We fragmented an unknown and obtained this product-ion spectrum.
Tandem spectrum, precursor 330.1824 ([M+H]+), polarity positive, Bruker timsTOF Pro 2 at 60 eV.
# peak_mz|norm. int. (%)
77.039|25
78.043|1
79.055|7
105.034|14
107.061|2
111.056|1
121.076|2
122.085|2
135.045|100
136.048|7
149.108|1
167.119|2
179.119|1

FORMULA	C18H23N3O3
SMILES	C1CCC(CNCc2ccc3c(c2)OCO3)C(c2nccn2C)O1
NAME	[(1,3-dioxaindan-5-yl)methyl]({[(2R,3S)-2-(1-methyl-1H-imidazol-2-yl)oxan-3-yl]methyl})amine
